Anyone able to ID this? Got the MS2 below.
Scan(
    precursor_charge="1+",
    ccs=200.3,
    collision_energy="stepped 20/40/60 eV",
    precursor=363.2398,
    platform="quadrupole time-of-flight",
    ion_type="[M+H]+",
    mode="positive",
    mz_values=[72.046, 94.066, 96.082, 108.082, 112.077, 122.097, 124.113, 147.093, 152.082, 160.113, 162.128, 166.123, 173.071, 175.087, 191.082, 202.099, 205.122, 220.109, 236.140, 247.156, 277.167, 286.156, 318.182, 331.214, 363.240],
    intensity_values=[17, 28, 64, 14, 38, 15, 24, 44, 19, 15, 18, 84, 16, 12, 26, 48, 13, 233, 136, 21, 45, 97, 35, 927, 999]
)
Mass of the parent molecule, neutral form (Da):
362.2318
Write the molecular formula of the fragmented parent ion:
C19H31N4O3+
What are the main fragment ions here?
331.214 C18H27N4O2+, 236.140 C12H18N3O2+, 220.109 C11H14N3O2+
What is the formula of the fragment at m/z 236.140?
C12H18N3O2+
Neutral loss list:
CH4O (methanol) to 331.214
Neutral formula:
C19H30N4O3
Ring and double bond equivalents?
7
Functional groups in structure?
amide, methoxy, tertiary amine, piperidine, pyrazole
Suggested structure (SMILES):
COC(CN1CCC2(CC1)Cn1nc(C(=O)N(C)C)cc1CO2)C1CC1
